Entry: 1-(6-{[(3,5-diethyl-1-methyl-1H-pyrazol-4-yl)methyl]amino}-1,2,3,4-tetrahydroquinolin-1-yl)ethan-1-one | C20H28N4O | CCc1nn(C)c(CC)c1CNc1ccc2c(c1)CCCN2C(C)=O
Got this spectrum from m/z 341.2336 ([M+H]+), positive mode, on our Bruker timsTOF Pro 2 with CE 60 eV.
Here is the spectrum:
strong (>30%): 123.0924 151.1237
medium (5-30%): 70.0655 82.0657 106.0654 121.0766 135.0923 136.1002
weak (<5%): 67.0422 80.0503 81.0575 83.0613 94.0657 95.0611 96.0811 108.0684 108.0811 109.0767 139.1234 161.1079
Ion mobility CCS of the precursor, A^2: 178.4
